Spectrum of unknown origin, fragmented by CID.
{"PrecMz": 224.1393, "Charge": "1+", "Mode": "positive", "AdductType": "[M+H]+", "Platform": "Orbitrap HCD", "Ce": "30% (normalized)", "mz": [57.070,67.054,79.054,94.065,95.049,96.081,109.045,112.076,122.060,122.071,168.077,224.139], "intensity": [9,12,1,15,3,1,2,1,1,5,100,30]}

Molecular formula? C11H17N3O2. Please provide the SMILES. CC(C)Cn1nnc2c1CC(C(=O)O)CC2.
